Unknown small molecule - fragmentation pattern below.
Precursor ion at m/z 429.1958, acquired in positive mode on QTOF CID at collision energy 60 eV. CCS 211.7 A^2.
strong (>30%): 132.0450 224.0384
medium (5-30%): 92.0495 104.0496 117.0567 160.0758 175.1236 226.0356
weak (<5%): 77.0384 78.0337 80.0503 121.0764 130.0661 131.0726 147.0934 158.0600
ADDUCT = [M+H]+
PRECURSOR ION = C22H29N4O3S+
FORMULA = C22H28N4O3S
RDBE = 11
GROUPS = amide; tertiary amine; aniline nitrogen; sulfonamide; benzene ring; pyridine; piperidine
SMILES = CN(C(=O)c1ccc(N2CCCS2(=O)=O)cc1)C1CCN(Cc2ccncc2)CC1
